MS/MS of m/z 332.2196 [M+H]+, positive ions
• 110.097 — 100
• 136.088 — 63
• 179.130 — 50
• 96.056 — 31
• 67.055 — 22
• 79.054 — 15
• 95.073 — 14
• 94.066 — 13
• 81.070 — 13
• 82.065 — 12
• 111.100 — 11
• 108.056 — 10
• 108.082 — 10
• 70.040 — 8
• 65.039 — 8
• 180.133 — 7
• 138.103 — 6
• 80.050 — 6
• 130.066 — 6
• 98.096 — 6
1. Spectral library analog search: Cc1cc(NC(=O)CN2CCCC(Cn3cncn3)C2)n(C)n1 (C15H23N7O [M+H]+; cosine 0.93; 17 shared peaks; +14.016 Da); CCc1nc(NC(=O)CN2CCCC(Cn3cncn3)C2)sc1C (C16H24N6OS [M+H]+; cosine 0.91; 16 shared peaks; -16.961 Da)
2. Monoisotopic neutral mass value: 331.2121
3. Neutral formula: C16H25N7O
4. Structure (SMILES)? CC(C)n1nccc1NC(=O)CN1CCCC(Cn2cncn2)C1
5. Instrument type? Bruker timsTOF Pro 2
6. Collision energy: 60 eV
7. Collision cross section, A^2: 181.6
